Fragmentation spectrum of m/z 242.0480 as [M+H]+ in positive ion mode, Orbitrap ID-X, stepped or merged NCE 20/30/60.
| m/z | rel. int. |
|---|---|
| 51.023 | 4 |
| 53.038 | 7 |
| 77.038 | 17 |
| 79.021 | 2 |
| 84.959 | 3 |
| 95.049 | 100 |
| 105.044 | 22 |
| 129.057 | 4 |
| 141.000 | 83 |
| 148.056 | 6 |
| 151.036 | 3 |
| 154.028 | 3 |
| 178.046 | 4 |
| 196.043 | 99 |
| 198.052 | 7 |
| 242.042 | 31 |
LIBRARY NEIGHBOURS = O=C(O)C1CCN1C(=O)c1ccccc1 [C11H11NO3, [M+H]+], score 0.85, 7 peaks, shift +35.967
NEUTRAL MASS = 241.0409
FORMULA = C10H11NO4S
PRECURSOR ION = C10H12NO4S+
FRAGMENTS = 196.043 C9H10NO2S+; 141.000 C6H5O2S+; 77.038 C6H5+; 53.038 C4H5+; 51.023 C4H3+
SMILES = O=C(O)C1CCN1S(=O)(=O)c1ccccc1
